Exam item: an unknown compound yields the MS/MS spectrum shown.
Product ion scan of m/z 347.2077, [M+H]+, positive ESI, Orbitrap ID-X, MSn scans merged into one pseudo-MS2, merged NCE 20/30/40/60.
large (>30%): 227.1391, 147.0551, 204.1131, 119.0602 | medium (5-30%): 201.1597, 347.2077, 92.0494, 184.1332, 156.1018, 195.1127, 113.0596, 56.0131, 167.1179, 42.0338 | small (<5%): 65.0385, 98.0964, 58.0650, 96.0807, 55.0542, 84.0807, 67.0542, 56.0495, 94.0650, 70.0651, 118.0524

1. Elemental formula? C18H26N4O3
2. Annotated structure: COC(=O)C1CCN(CCCNC(=O)c2cc3c(ccn3C)[nH]2)CC1
